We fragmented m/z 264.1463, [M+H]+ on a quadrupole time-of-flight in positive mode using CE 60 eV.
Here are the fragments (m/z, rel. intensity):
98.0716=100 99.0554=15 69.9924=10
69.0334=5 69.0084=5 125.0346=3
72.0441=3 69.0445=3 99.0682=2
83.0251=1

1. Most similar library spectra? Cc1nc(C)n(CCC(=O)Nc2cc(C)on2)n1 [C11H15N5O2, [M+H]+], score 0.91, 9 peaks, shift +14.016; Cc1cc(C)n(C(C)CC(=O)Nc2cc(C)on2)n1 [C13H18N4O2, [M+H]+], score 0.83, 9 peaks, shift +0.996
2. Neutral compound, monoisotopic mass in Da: 263.1382
3. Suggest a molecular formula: C12H17N5O2
4. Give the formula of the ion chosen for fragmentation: C12H18N5O2+
5. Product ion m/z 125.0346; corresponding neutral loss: C7H13N3
6. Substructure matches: amide
7. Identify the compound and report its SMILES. Cc1nc(C)n(C(C)CC(=O)Nc2cc(C)on2)n1
